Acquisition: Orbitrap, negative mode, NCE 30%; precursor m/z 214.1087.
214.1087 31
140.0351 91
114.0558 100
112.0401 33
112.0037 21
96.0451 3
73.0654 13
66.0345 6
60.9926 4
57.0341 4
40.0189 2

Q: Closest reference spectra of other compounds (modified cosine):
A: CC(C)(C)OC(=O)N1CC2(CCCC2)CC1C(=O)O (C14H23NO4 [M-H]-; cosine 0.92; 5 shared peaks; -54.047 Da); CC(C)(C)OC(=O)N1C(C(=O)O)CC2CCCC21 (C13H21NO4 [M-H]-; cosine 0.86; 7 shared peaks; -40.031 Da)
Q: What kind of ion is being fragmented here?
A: [M-H]-
Q: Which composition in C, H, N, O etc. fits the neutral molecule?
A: C10H17NO4
Q: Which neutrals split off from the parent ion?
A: C5H8O2 (a Boc group, as isobutene + CO2) to 114.0558
Q: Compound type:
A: Amino acids, peptides, and analogues
Q: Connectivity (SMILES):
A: CC(C)(C)OC(=O)N1CCCC1C(=O)O
Q: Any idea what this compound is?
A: N-Boc-D-proline
